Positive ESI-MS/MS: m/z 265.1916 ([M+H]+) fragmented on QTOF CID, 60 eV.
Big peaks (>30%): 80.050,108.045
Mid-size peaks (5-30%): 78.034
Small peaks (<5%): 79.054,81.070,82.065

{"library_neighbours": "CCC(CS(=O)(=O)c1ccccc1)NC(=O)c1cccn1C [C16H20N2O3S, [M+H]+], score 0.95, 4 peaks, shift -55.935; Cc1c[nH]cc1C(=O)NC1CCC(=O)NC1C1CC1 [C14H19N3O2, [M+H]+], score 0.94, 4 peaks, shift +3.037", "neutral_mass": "264.1838", "formula": "C15H24N2O2", "precursor_ion": "C15H25N2O2+", "fragments": "108.045 C6H6NO+, 82.065 C5H8N+, 80.050 C5H6N+, 79.054 C6H7+, 78.034 C5H4N+", "rdbe": "5", "smiles": "Cn1cccc1C(=O)NC(CO)CC1CCCCC1"}
